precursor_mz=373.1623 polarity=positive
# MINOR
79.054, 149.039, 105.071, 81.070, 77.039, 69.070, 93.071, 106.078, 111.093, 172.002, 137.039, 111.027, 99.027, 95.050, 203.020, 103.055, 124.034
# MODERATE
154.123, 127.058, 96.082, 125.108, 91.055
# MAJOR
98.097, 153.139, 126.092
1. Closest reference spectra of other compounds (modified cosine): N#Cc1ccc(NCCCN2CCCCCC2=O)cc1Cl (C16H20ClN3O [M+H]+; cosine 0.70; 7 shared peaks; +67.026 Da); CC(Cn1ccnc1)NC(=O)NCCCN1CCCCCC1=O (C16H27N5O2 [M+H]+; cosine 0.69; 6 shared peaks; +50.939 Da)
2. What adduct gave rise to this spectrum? [M+H]+
3. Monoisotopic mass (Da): 372.1541
4. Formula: C17H28N2O3S2
5. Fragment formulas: 154.123 C9H16NO+; 153.139 C9H17N2+; 127.058 C7H11S+; 126.092 C7H12NO+; 98.097 C6H12N+
6. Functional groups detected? lactam; sulfonamide; thiophene
7. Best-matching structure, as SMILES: CC(C)(C)c1ccc(S(=O)(=O)NCCCN2CCCCCC2=O)s1
8. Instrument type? Bruker timsTOF Pro 2
9. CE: 60 eV
10. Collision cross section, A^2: 192.2
